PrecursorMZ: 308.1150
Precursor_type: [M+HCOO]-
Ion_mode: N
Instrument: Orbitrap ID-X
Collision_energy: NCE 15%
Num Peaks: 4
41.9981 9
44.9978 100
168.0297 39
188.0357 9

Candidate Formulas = C11H18FNO5 (-0.4 ppm), C7H14F5N5 (-0.5 ppm), C7H17N7O2S (+1.3 ppm), C12H22FNS2 (-3.7 ppm); 7 CHNOPSFCl formulas within 5 ppm
Formula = C11H18FNO5
Diagnostic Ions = 41.9981 = cyanate
Class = Keto acids and derivatives / Gamma-keto acids and derivatives
Name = Boc-D-FMK
Smiles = COC(=O)CC(NC(=O)OC(C)(C)C)C(=O)CF
